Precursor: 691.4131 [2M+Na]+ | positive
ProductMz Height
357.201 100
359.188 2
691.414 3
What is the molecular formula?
C16H26N6O2
Determine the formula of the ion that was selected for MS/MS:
C32H52N12NaO4+
Fragment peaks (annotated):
357.201 C16H26N6NaO2+
Which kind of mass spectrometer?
Bruker timsTOF Pro 2
Energy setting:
20 eV
Collision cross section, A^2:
246.9
